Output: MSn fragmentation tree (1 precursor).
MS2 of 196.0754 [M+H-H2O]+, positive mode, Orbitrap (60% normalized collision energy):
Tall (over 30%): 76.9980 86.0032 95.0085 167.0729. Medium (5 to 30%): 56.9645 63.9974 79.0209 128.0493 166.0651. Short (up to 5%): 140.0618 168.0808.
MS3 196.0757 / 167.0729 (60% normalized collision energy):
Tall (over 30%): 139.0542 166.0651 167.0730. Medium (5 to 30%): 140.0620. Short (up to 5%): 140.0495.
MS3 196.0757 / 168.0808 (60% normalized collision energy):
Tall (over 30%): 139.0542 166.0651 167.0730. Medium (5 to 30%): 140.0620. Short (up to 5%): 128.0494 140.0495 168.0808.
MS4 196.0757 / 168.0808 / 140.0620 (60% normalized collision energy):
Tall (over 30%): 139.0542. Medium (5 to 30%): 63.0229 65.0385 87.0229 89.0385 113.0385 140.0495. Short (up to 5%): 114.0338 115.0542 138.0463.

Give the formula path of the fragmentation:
C13H10NO+, minus CHO gives C12H9N+
C13H10NO+, minus CO gives C12H10N+, minus CH2N gives C11H8+
Q: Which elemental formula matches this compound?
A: C13H11NO2
Q: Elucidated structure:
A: C1CC1(C(=O)O)c1nccc2ccccc12
